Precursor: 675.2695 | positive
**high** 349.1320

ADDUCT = [2M+Na]+
FORMULA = C14H22N4O3S
RDBE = 6
INSTRUMENT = Bruker timsTOF Pro 2
COLLISION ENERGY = 40 eV
CCS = 236.8
